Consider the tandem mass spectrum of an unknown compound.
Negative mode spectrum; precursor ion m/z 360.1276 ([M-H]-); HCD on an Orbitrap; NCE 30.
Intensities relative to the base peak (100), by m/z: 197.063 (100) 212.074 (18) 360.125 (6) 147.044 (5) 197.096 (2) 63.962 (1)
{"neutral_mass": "361.1348", "formula": "C19H23NO4S", "smiles": "CC(C)(C)c1ccc(S(=O)(=O)NC(Cc2ccccc2)C(=O)O)cc1"}
